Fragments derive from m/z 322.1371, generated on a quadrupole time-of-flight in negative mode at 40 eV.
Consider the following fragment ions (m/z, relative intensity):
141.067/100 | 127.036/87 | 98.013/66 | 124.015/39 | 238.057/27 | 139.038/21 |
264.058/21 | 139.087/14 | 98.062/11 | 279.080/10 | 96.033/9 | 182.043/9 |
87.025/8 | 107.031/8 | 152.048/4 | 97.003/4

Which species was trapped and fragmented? [M-H]-
So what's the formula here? C16H19F2N3O2
Elucidated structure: Cc1noc(C(C)C)c1NC(=O)NCCc1cc(F)cc(F)c1
